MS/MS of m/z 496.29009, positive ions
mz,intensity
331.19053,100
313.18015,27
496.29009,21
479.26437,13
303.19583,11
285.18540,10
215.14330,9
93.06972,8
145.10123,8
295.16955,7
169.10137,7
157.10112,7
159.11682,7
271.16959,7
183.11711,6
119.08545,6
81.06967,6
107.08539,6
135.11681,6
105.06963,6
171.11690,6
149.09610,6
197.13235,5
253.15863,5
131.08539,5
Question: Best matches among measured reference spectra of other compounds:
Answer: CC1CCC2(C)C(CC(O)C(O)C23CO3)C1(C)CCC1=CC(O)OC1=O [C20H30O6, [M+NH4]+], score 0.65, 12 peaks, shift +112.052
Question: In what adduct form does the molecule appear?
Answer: [M+NH4]+
Question: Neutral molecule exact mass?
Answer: 478.2567
Question: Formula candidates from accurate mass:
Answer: C27H37ClF2N2O (0.0 ppm), C26H38O8 (-0.8 ppm), C21H39ClF4N2O3 (-4.7 ppm); 79 CHNOPSFCl formulas within 5 ppm
Question: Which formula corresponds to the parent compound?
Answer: C26H38O8
Question: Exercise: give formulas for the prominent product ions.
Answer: 479.26437 C26H39O8+; 331.19053 C20H27O4+; 313.18015 C20H25O3+; 303.19583 C19H27O3+; 285.18540 C19H25O2+; 215.14330 C15H19O+; 145.10123 C11H13+; 93.06972 C7H9+
Question: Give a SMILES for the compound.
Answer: CC(=O)OC1C(OC(=O)C(C)C)C2(C)OC3(CCC2(C)C2CCCC4(CO4)C12C)COC(=O)C3
Question: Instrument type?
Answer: Orbitrap ID-X
Question: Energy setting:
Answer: merged NCE 20/30/60
